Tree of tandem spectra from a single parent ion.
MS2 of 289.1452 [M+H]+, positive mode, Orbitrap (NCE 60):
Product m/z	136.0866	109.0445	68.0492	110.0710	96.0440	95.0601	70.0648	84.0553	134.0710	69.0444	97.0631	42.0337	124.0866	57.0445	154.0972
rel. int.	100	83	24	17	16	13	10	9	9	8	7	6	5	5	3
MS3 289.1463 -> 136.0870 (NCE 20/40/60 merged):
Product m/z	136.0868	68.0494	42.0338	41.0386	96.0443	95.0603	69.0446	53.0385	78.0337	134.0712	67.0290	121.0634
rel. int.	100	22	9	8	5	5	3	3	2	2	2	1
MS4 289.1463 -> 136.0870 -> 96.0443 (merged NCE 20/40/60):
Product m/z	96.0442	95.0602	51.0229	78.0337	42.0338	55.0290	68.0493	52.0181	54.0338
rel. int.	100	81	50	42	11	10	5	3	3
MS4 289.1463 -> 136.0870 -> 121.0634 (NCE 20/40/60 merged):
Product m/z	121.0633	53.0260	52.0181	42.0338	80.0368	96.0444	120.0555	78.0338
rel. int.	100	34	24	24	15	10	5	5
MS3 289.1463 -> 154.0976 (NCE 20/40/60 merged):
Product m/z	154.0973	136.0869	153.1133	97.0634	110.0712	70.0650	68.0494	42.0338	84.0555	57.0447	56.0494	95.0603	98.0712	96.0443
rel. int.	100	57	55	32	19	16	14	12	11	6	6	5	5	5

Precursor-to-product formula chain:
C15H18FN4O+ -(C8H8FNO)-> C7H10N3+ -(CH3)-> C6H7N3+
Suggest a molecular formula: C15H17FN4O. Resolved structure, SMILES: c1(CC(=O)NC2CCc3nc(C)nn3C2)ccc(F)cc1. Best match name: 2-(4-fluorophenyl)-N-{2-methyl-5H,6H,7H,8H-[1,2,4]triazolo[1,5-a]pyridin-6-yl}acetamide.
